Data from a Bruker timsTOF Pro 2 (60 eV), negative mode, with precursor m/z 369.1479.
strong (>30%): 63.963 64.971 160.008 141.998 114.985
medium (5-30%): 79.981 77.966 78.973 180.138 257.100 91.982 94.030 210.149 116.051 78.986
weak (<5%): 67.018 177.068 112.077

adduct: [M-H]-
formula: C17H26N2O5S
smiles: O=C(C1CCOCC1)N1CCCC(CS(=O)(=O)NCc2ccco2)C1
